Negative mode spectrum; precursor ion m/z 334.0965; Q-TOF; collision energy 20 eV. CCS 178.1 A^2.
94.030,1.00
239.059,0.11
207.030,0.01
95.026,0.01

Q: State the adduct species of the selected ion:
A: [M-H]-
Q: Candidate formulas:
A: C16H18ClN3O3 (+0.3 ppm), C13H18FNO8 (+6.4 ppm), C14H17ClF3N3O (+7.6 ppm), C16H17NO7 (+9.8 ppm); 73 CHNOPSFCl formulas within 10 ppm
Q: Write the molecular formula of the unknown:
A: C16H18ClN3O3
Q: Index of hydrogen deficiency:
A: 9
Q: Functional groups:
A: amide; methoxy; pyridine; pyrrolidine; aryl chloride
Q: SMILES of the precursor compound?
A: c1ccc(OCC2CC(OC)CN2C(=O)c2cc(Cl)c[nH]2)cn1
